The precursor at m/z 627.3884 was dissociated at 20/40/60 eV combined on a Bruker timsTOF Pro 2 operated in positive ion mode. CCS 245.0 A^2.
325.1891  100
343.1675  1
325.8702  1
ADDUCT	[2M+Na]+
FORMULA	C18H26N2O2
FRAGMENTS	325.1891 C18H26N2NaO2+
